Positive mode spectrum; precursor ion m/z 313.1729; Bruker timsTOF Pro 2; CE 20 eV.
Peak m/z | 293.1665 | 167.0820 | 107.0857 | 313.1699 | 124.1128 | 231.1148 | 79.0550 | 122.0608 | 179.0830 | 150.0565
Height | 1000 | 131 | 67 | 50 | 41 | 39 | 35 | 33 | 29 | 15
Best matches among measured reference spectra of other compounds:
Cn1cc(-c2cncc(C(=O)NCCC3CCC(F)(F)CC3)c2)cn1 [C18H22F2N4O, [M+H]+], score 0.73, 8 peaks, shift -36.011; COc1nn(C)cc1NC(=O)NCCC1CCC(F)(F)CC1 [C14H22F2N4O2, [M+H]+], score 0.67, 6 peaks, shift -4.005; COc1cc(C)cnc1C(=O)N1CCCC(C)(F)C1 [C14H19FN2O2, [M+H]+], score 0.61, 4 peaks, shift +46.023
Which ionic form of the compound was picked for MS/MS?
[M+H]+
Give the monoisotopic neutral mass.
312.1649
Possible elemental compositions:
C11H28N4O2S2 (+0.8 ppm), C16H22F2N2O2 (+2.2 ppm), C10H24N4O7 (+3.6 ppm), C9H25N6O4P (-6.0 ppm), C15H24N2O5 (-9.3 ppm); 26 CHNOPSFCl formulas within 10 ppm
Proposed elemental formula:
C16H22F2N2O2
What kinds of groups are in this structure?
amide
Structure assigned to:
N-[2-(4,4-difluorocyclohexyl)ethyl]-4,5,6,7-tetrahydro-2,1-benzoxazole-3-carboxamide
SMILES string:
C1CC(CCNC(=O)c2onc3c2CCCC3)CCC1(F)F
